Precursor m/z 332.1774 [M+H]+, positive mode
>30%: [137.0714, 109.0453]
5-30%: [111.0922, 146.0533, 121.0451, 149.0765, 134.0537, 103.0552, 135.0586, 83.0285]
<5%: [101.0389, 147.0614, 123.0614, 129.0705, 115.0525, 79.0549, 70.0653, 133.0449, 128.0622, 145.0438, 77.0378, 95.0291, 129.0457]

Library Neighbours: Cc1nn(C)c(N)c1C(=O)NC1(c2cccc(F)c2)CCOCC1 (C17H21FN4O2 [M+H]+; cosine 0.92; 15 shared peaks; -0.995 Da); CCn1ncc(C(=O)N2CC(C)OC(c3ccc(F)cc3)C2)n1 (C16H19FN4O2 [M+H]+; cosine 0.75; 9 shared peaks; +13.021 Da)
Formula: C18H22FN3O2
Fragments: 137.0714 C7H9N2O+, 111.0922 C6H11N2+, 109.0453 C7H6F+
Diagnostic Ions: 109.0453 = fluorobenzyl
Name: N-[4-(3-fluorophenyl)oxan-4-yl]-1,3,5-trimethyl-1H-pyrazole-4-carboxamide
Smiles: Cc1nn(C)c(C)c1C(=O)NC1(c2cccc(F)c2)CCOCC1
Instrument: Bruker timsTOF Pro 2
Collision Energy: 60 eV
Ccs: 175.7
